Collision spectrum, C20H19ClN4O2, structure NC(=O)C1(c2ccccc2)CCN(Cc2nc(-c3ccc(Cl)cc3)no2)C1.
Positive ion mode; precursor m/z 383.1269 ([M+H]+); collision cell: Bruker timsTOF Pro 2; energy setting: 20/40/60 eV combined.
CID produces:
high (30-100%): m/z 146.0972 [C10H12N+], 203.1188
mid (5-30%): m/z 91.0543 [C7H7+], 117.0704 [C9H9+], 129.0704 [C10H9+], 158.0971 [C11H12N+], 383.1272 [C20H20ClN4O2+]
low (0-5%): m/z 105.0701 [C8H9+], 174.0920 [C11H12NO+], 338.1060 [C19H17ClN3O+]
